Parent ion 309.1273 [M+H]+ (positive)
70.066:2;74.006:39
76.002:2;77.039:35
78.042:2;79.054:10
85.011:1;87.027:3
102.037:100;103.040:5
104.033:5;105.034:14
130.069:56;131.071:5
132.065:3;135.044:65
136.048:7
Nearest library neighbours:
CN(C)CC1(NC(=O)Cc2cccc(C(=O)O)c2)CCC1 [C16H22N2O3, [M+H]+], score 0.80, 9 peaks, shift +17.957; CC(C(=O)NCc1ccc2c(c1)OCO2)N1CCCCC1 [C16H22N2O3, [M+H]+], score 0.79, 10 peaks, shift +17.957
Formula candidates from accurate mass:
C15H20N2O3S (+1.8 ppm), C15H20F4S (-7.0 ppm), C12H24N2O3S2 (-9.1 ppm); 42 CHNOPSFCl formulas within 10 ppm
Formula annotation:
C15H20N2O3S
Product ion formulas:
135.044 C8H7O2+; 130.069 C6H12NS+; 102.037 C4H8NS+; 77.039 C6H5+; 74.006 C2H4NS+
Any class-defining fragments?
135.044 = methylenedioxybenzyl or methoxybenzoyl; 77.039 = phenyl
Can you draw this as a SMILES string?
CC(C(=O)NCc1ccc2c(c1)OCO2)N1CCSCC1
Instrument:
Bruker timsTOF Pro 2
CE:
60 eV
Collision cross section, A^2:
176.9
